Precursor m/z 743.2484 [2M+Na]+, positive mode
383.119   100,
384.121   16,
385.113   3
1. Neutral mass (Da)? 360.1290
2. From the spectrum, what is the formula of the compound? C14H24N4O3S2
3. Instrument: Bruker timsTOF Pro 2
4. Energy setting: 20 eV
5. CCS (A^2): 255.2
